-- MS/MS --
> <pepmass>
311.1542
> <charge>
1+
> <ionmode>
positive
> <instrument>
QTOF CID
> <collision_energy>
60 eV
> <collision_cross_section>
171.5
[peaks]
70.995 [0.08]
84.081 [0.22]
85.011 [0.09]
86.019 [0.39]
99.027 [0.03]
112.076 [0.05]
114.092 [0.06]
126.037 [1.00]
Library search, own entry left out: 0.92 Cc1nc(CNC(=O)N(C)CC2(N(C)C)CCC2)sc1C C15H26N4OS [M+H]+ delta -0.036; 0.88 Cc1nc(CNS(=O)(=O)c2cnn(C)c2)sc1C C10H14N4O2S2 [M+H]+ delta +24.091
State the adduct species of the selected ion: [M+H]+
Candidate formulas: C14H22N4O2S (+1.9 ppm), C13H24ClFN2O3 (+3.1 ppm), C10H22N4O7 (-6.2 ppm), C18H24ClFO (-9.8 ppm); 30 CHNOPSFCl formulas within 10 ppm
Elemental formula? C14H22N4O2S
Telltale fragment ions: 84.081 = tetrahydropyridinium (piperidine type)
Compound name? N1-[(4,5-dimethyl-1,3-thiazol-2-yl)methyl]-N3-methylpiperidine-1,3-dicarboxamide
Compound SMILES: CNC(=O)C1CCCN(C(=O)NCc2nc(C)c(C)s2)C1
